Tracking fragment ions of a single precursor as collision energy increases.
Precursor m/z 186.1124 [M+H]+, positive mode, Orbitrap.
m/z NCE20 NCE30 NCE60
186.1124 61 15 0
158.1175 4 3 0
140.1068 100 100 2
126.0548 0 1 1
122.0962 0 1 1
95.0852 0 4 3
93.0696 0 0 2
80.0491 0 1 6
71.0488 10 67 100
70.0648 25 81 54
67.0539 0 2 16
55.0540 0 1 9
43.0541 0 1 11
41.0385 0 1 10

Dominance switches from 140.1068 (C8H14NO+) to 71.0488 (C4H7O+) across the collision energy range.
Interpreted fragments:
140.1068 C8H14NO+; 71.0488 C4H7O+; 70.0648 C4H8N+; 67.0539 C5H7+; 43.0541 C3H7+
Based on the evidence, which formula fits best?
C9H15NO3
Title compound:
3-(Oxolan-2-yl)pyrrolidine-2-carboxylic acid
What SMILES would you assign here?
O=C(O)C1NCCC1C1CCCO1
